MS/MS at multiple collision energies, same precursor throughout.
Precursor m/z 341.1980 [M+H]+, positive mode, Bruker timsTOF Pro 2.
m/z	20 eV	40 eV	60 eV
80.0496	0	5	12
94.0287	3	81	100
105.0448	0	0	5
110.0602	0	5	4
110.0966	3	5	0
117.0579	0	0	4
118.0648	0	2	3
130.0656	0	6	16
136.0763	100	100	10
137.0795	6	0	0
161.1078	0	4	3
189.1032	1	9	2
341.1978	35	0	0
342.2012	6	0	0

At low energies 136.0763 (C8H10NO+) dominates the spectrum; 94.0287 (C5H4NO+) does so at high energies.
{"formula": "C19H24N4O2", "smiles": "CC(C)n1cccc1C(=O)NCC1CC(=O)N(C)C1c1ccncc1"}
